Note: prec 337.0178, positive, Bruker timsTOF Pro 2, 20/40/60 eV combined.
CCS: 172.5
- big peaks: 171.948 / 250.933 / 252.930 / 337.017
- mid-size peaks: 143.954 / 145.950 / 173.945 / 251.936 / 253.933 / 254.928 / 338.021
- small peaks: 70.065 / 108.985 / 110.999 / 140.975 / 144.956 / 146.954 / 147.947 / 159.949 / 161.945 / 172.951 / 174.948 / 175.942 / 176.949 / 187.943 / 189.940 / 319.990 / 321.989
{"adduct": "[M+H]+", "neutral_losses": "H3N (ammonia) to 319.990", "formula": "C12H14Cl2N2O3S", "smiles": "N1(C(=O)c2cc(S(C)(=O)=O)c(Cl)cc2Cl)CCC(N)C1", "name": "(3R)-1-(2,4-dichloro-5-methanesulfonylbenzoyl)pyrrolidin-3-amine"}
